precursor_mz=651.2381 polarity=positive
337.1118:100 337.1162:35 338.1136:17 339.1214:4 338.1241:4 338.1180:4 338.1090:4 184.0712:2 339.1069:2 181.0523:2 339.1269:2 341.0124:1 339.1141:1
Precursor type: [2M+Na]+
What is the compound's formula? C15H17F3N2O2
Which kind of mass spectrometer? Bruker timsTOF Pro 2
CE: 40 eV
Collision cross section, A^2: 235.4
